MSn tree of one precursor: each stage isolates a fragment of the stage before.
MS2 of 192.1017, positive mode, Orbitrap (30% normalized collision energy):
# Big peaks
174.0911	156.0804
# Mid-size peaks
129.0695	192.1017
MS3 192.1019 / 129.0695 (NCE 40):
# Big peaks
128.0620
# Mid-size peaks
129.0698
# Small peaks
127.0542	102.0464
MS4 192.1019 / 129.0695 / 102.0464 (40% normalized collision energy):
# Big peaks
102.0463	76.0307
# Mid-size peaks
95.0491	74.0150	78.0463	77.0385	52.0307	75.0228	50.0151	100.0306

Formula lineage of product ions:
C11H14NO2+, minus CH5NO2 gives C10H9+, minus C2H3 gives C8H6+
Adduct	[M+H]+
Formula	C11H13NO2
Smiles	O=C(O)c1ccccc1N1CCCC1
